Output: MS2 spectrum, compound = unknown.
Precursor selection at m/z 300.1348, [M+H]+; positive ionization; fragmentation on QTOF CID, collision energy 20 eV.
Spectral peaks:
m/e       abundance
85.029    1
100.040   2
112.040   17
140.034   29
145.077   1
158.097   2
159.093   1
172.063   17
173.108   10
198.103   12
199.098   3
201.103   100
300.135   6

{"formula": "C16H17N3O3", "name": "N-(1-ethyl-1H-indol-5-yl)-2-[(5-methyl-1,2-oxazol-3-yl)oxy]acetamide", "smiles": "CCn1ccc2cc(NC(=O)COc3cc(C)on3)ccc21"}
